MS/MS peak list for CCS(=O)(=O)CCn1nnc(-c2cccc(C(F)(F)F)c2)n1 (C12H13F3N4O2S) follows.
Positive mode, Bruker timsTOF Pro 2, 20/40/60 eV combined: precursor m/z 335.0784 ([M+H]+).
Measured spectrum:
335.079:100[C12H14F3N4O2S+] 121.032:64 307.073:45 172.037:35 241.070:21[C10H8F3N4+] 215.054:15[C8H6F3N4+] 93.001:12[C2H5O2S+] 136.043:10 78.013:9 145.027:9[C7H4F3+] 158.034:6 214.072:6 187.049:6 213.064:4 123.028:4 109.046:4 309.070:3 167.042:2 193.057:2 64.969:2[HO2S+]
CCS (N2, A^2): 172.7
